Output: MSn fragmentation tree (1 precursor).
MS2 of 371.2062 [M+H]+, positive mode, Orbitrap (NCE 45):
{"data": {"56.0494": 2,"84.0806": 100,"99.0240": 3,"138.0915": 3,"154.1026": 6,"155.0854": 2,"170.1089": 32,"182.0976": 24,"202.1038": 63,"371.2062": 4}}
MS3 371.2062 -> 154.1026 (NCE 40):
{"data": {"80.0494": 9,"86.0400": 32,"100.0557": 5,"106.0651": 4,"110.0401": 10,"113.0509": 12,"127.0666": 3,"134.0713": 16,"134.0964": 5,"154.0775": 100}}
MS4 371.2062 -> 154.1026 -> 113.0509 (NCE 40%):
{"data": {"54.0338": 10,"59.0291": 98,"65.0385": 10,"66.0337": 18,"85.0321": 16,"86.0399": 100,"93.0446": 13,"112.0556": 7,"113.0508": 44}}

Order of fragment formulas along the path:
C18H26F3N4O+ -(C9H13F2N3O)-> C9H13FN+
Question: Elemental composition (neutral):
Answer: C18H25F3N4O
Question: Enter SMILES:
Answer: C1CCN(C(=O)C2CC(F)(F)C2)CC1N(C)c1ncnc(C(C)C)c1F
